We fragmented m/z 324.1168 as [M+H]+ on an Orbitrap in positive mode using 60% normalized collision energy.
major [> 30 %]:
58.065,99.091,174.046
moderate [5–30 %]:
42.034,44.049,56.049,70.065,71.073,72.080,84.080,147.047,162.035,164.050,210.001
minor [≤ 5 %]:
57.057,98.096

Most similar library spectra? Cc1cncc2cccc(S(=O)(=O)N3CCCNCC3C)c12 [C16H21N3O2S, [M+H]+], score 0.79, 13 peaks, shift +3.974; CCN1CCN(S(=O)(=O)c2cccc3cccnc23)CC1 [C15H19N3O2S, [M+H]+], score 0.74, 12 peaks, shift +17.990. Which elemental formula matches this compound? C15H18FN3O2S. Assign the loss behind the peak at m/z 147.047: C9H8FN3. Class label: Organoheterocyclic compounds / Isoquinolines and derivatives. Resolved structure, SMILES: C1CCNCC(C)N1S(=O)(=O)c1cccc2cncc(F)c12. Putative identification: Ripasudil.
